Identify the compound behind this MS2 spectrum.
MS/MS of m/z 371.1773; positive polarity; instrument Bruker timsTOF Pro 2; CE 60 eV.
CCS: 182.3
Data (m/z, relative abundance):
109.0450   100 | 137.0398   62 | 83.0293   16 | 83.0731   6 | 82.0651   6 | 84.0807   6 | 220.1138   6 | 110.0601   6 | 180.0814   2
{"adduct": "[M+H]+", "neutral_mass": "370.1693", "precursor_ion": "C21H24FN2O3+", "fragments": "137.0398 C8H6FO+, 109.0450 C7H6F+, 83.0293 C5H4F+", "diagnostic_ions": "109.0450 = fluorobenzyl; 84.0807 = tetrahydropyridinium (piperidine type)", "formula": "C21H23FN2O3", "rdbe": "11", "groups": "amide, tertiary amine, benzene ring, piperidine, aryl fluoride", "smiles": "NC(=O)C1CCCN(Cc2cc(F)cc3c2OC(c2ccccc2)OC3)C1"}
